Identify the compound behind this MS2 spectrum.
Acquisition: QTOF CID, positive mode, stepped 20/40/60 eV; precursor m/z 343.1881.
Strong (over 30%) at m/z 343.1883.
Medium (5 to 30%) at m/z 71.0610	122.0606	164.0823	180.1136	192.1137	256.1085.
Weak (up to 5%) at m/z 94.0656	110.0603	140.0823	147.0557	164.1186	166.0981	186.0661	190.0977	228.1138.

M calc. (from [M+H]+): 343.1881 - 1.0073 = 342.1808 Da
44 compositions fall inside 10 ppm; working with C17H22N6O2 (+1.2 ppm; RDBE 10).
Explained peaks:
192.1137 C10H14N3O+, loss of C7H9N3O
180.1136 C9H14N3O+, loss of C8H9N3O
164.1186 C9H14N3+, loss of C8H9N3O2
164.0823 C8H10N3O+, loss of C9H13N3O
Everything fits CN(C)c1nc(O)cc(C2CCN(c3nccn(C4CC4)c3=O)C2)n1, a C17H22N6O2 molecule.
